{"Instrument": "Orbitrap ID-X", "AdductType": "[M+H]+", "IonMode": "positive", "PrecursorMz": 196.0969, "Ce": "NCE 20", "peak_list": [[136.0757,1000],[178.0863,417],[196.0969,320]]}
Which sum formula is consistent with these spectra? C10H13NO3. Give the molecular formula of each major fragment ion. 178.0863 C10H12NO2+, 136.0757 C8H10NO+. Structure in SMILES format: Cc1nc2c(o1)CCCC2CC(=O)O.
